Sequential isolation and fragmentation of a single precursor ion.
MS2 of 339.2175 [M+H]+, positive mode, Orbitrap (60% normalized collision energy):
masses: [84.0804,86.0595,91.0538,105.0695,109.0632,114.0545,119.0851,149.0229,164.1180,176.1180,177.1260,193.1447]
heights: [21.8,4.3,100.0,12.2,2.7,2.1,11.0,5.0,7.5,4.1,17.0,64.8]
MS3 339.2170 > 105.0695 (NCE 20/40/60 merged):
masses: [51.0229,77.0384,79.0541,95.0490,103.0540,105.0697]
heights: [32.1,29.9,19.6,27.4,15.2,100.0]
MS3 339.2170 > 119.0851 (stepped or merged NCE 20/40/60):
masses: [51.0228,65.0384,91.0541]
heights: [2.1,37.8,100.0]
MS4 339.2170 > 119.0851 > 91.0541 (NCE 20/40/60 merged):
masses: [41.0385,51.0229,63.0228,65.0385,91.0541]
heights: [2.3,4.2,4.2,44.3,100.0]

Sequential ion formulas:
C20H27N4O+ -(C12H18N4O)-> C8H9+
C20H27N4O+ -(C11H16N4O)-> C9H11+ -(C2H4)-> C7H7+
1. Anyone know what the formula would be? C20H26N4O
2. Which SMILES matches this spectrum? CCC(C(=O)NCc1nccc(N2CCCCC2)n1)c1ccccc1
